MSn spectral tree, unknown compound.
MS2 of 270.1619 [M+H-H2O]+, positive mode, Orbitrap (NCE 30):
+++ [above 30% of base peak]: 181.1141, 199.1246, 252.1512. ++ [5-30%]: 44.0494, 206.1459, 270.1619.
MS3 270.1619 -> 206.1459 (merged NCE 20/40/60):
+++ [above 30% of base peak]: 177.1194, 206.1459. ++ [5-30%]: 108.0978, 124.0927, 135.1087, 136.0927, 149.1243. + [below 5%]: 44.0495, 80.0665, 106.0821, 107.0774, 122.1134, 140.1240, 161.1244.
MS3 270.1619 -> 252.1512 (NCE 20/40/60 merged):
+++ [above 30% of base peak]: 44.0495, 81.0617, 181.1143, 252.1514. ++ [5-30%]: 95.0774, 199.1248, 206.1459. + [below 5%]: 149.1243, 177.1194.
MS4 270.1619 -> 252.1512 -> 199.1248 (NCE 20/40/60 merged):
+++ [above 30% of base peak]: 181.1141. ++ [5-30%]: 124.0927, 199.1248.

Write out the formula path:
C11H21BN3O4+ -(CH4O3)-> C10H17BN3O+
C11H21BN3O4+ -(H2O)-> C11H19BN3O3+ -(C3H3N)-> C8H16BN2O3+
Identify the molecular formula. C11H22BN3O5
Known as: Numidargistat
Annotation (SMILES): CC(N)C(=O)N1CC(CCCB(O)O)C(N)(C(=O)O)C1
